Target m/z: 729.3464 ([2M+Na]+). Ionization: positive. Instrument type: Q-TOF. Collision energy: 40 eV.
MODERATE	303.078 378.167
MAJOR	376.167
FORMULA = C17H27N3O3S
SMILES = c1cc(C(=O)N2CCCCC2)ccc1CNS(=O)(=O)N(CC)CC
